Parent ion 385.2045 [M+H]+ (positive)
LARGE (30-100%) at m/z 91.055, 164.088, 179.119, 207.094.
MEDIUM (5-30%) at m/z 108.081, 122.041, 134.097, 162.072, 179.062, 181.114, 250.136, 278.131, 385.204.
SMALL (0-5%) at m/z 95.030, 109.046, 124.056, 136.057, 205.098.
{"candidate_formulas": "C21H25FN4O2 (+2.8 ppm), C18H31F3O3S (+6.8 ppm), C18H26F6N2 (-7.3 ppm); 67 CHNOPSFCl formulas within 10 ppm", "formula": "C21H25FN4O2", "smiles": "CC(NC(=O)NC1CCN(c2ccccc2F)C1)C(=O)NCc1ccccc1", "instrument": "Bruker timsTOF Pro 2", "collision_energy": "20/40/60 eV combined"}
